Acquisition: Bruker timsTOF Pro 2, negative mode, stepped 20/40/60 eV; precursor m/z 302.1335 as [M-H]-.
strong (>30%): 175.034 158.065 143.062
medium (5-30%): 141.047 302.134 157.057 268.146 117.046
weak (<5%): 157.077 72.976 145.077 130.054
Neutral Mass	303.1405
Precursor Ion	C16H20N3OS-
Fragments	175.034 C9H7N2S-, 158.065 C7H12NOS-, 143.062 C9H7N2-
Formula	C16H21N3OS
Rdbe	8
Groups	amide; thioether; benzene ring; imidazole
Smiles	CC(SCC(=O)NC1CCCC1)c1nc2ccccc2[nH]1
